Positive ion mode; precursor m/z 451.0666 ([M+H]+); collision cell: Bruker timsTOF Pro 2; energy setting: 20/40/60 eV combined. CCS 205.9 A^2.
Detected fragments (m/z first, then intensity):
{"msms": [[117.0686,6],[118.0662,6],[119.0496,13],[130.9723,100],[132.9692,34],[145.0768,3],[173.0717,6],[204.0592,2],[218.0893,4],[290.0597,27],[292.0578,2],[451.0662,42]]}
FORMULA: C19H19ClN4O3S2
SMILES: n1nc(SCC(=O)N(C)Cc2ccc(Cl)s2)n(CC(=O)O)c1-c1ccc(C)cc1
